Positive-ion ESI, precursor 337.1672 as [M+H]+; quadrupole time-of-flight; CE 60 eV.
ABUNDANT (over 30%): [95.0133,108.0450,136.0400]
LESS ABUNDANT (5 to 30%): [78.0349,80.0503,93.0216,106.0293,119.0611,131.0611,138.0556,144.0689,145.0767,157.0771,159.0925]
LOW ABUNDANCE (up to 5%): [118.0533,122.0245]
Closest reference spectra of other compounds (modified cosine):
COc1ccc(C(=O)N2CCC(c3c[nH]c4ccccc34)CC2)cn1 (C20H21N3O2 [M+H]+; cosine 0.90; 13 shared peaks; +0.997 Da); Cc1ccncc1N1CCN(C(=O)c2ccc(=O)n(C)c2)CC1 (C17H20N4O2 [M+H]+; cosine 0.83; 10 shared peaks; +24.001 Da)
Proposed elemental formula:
C19H20N4O2
Identify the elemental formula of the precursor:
C19H21N4O2+
Structure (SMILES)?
COc1ccc(C(=O)N2CCC(c3c[nH]c4ncccc34)CC2)cn1
